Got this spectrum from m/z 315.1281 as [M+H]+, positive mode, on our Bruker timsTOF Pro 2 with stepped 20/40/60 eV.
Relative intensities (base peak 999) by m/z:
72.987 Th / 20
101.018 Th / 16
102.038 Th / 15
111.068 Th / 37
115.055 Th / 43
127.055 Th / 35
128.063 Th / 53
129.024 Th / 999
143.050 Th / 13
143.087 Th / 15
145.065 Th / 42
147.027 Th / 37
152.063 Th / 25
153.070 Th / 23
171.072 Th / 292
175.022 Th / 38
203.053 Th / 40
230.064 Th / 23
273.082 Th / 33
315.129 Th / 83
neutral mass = 314.1201
precursor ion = C16H19N4OS+
fragments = 129.024 C3H5N4S+, 128.063 C10H8+, 115.055 C9H7+
formula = C16H18N4OS
rdbe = 10
groups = thioether; benzene ring
smiles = CC(C)n1nnnc1SCCOc1cccc2ccccc12
name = 5-{[2-(naphthalen-1-yloxy)ethyl]sulfanyl}-1-(propan-2-yl)-1H-1,2,3,4-tetrazole
